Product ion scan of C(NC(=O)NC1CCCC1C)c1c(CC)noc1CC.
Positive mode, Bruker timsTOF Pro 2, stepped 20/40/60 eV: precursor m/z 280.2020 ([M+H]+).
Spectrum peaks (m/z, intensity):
(77.039,2)
(80.050,4)
(82.066,8)
(91.055,2)
(94.066,2)
(98.097,6)
(110.061,10)
(110.097,6)
(126.092,100)
(138.092,11)
(143.119,7)
(155.119,12)
(181.098,16)
(280.203,57)
